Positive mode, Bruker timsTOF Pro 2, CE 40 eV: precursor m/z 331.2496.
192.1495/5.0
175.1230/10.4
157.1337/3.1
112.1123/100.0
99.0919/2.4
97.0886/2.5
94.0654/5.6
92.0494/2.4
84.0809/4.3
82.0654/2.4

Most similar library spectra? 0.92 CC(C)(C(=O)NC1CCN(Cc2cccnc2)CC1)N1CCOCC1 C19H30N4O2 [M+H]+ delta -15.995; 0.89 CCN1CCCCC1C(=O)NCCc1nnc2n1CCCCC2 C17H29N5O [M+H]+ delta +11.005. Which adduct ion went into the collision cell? [M+H]+. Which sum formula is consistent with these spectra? C19H30N4O. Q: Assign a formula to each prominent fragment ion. 192.1495 C11H18N3+, 175.1230 C11H15N2+, 112.1123 C7H14N+, 94.0654 C6H8N+, 84.0809 C5H10N+. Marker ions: 84.0809 = tetrahydropyridinium (piperidine type). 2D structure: C1CN(Cc2cccnc2)CCC1NC(=O)C1NCCCC1(C)C.
